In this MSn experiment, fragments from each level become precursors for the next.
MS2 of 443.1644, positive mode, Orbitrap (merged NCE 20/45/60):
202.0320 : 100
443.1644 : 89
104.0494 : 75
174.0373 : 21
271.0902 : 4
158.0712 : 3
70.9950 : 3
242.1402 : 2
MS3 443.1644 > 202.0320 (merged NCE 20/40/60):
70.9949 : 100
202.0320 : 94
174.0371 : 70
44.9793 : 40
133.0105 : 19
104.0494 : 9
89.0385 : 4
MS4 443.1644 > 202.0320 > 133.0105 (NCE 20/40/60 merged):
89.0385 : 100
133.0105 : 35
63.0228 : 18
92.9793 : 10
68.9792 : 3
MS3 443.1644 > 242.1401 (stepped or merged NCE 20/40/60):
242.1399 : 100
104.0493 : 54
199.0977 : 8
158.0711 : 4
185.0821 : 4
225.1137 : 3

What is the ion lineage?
C24H23N6OS+ -(C13H15N5)-> C11H8NOS+
C24H23N6OS+ -(C11H7NOS)-> C13H16N5+
Ion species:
[M+H]+
Molecular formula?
C24H22N6OS
SMILES:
Cc1nc(-c2ccccc2)sc1C(=O)N1CCN(c2ccc(-c3ccncc3)nn2)CC1
